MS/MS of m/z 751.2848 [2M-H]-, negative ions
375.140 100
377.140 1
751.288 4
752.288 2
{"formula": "C19H24N2O4S", "rdbe": "9", "instrument": "Bruker timsTOF Pro 2", "collision_energy": "20 eV", "ccs": "269.1"}
